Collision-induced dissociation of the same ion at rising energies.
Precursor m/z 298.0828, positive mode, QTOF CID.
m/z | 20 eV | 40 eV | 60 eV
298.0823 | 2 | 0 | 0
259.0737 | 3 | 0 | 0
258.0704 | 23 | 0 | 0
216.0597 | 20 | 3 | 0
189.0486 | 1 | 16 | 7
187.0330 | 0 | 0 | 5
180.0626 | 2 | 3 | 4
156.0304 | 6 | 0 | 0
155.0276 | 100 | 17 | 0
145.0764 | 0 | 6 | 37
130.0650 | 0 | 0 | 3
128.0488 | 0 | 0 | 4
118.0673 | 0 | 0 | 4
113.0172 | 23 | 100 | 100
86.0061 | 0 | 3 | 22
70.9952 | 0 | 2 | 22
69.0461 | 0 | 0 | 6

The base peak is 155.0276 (C6H7N2OS+) when the collision energy is low and 113.0172 (C4H5N2S+) when it is high.
Adduct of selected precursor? [M+H]+. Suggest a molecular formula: C13H13F2N3OS. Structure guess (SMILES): CC(=O)Nc1nc(CNc2cccc(C(F)F)c2)cs1.
